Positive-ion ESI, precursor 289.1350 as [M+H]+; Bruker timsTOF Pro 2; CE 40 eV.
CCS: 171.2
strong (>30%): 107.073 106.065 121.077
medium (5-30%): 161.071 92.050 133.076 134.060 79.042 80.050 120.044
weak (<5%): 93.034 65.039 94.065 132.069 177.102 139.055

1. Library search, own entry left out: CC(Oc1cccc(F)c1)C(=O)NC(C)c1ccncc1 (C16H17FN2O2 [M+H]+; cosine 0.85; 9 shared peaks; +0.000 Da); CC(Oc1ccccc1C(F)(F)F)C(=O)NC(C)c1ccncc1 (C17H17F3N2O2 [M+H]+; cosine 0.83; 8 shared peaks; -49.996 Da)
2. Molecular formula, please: C16H17FN2O2
3. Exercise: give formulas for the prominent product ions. 121.077 C7H9N2+; 107.073 C7H9N+; 106.065 C7H8N+
4. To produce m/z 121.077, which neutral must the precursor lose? C9H9FO2
5. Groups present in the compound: amide; benzene ring; pyridine; aryl fluoride
6. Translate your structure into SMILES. CC(Oc1ccccc1F)C(=O)NC(C)c1ccncc1
